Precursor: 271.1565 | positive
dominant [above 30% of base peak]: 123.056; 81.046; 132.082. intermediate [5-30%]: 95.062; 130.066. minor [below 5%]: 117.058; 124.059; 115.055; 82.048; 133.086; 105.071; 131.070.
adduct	[M+H]+
formula	C15H18N4O
fragments	132.082 C9H10N+, 130.066 C9H8N+, 123.056 C6H7N2O+, 117.058 C8H7N+, 115.055 C9H7+, 95.062 C5H7N2+, 81.046 C4H5N2+
groups	amide; primary amine; benzene ring; imidazole
name	1-(4-amino-1,2,3,4-tetrahydroisoquinolin-2-yl)-3-(1H-imidazol-2-yl)propan-1-one
smiles	NC1CN(C(=O)CCc2ncc[nH]2)Cc2ccccc21
instrument	Bruker timsTOF Pro 2
collision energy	40 eV
